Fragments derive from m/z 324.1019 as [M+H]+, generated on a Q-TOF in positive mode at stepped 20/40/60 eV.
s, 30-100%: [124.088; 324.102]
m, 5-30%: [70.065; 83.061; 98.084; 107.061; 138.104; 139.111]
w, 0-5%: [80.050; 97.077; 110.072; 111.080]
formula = C14H17N3O4S
smiles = CCn1nc(C)c(NS(=O)(=O)c2ccc(C(=O)O)cc2)c1C
